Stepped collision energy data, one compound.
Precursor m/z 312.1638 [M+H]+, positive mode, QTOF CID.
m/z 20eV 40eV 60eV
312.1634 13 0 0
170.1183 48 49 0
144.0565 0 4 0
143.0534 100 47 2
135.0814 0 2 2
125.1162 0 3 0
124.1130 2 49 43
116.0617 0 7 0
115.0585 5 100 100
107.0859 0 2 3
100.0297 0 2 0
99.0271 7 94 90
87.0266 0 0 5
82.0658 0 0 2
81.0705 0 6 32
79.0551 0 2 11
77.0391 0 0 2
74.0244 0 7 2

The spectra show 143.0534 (C7H11OS+) as the strongest signal at low energy, with 115.0585 (C6H11S+) taking its place at high energy.
1. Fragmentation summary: 170.1183 C9H16NO2+, 143.0534 C7H11OS+, 124.1130 C8H14N+, 115.0585 C6H11S+, 99.0271 C5H7S+, 81.0705 C6H9+, 79.0551 C6H7+
2. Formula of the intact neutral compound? C16H25NO3S
3. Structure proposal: O=C(O)C1CC2CCCCC2N1C(=O)CC1CCSCC1
